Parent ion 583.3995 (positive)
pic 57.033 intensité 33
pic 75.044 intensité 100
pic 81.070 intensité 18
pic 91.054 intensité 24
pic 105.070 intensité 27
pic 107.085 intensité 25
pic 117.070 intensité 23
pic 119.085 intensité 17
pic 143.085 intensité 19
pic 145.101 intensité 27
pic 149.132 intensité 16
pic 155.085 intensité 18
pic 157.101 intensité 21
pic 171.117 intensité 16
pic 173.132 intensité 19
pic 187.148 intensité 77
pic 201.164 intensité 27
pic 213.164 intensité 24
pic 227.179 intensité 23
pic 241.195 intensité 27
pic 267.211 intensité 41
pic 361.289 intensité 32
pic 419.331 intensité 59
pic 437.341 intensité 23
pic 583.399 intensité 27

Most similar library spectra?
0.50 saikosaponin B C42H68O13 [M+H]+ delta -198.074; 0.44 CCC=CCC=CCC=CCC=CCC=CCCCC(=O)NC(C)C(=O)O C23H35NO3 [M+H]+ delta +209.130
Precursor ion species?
[M+H-2H2O]+
What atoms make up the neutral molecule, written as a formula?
C36H58O8
Label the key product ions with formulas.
419.331 C30H43O+, 361.289 C27H37+, 267.211 C20H27+, 201.164 C15H21+, 187.148 C14H19+, 105.070 C8H9+, 75.044 C3H7O2+, 57.033 C3H5O+
Rings/DBs:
8
Which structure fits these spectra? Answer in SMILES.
CC1OC(OC2CCC3(C)C(CCC4(C)C3C=CC35OCC6(CCC(C)(C)CC63)C(O)CC45C)C2(C)CO)C(O)C(O)C1O
The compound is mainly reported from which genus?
Bupleurum
MS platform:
Orbitrap ID-X, MSn scans merged into one pseudo-MS2
CE:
NCE 20/30/40/60 merged
